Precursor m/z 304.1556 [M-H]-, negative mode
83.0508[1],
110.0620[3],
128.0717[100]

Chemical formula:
C17H23NO4
Assigned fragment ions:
128.0717 C6H10NO2-; 110.0620 C6H8NO-
Key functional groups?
carboxylic acid, amide, benzene ring
Enter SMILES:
CCC(CNC(=O)C1CCCCO1)(C(=O)O)c1ccccc1
MS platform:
Bruker timsTOF Pro 2
CE:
40 eV
Collision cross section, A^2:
171.2
